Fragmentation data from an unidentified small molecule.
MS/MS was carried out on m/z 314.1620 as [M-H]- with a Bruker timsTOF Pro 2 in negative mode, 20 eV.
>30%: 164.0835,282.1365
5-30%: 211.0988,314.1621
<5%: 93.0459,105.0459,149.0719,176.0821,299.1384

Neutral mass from [M-H]-: 314.1620 + 1.0073 = 315.1693 Da.
Note: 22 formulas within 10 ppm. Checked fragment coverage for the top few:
C16H21N5O2 -0.8 ppm, 100%
C14H26N3O3P -6.0 ppm, 100%
C15H26ClN3O2 -6.6 ppm, 99%
Equal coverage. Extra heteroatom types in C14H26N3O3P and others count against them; C16H21N5O2 stands (-0.8 ppm, RDBE 9).
Breaking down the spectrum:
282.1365 C15H16N5O-, loss of methanol (CH4O)
211.0988 C12H11N4-, loss of C4H9NO2
164.0835 C8H10N3O-, loss of C8H10N2O
105.0459 C6H5N2-, loss of C10H15N3O2
For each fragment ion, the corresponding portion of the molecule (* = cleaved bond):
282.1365 *C1CC(c2ncc[nH]2)N(c2ccc(C(=O)NCC)cn2)C1
211.0988 *c1ccc(N2CC(*)CC2c2ncc[nH]2)nc1
164.0835 *N1CC(OC)CC1c1ncc[nH]1
Our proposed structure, CCNC(=O)c1ccc(N2CC(OC)CC2c2ncc[nH]2)nc1, matches the formula C16H21N5O2.
